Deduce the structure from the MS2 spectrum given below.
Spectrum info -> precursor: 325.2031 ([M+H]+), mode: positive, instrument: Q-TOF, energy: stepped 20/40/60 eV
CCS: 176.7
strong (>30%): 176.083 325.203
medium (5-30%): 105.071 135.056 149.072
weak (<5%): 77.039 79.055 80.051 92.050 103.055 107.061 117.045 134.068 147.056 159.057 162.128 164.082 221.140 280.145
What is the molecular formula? C19H24N4O. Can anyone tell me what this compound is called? 2-{[ethyl(2-phenylethyl)amino]methyl}-5,6-dimethylfuro[2,3-d]pyrimidin-4-amine. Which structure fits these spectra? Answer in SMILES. CCN(CCc1ccccc1)Cc1nc(N)c2c(C)c(C)oc2n1.
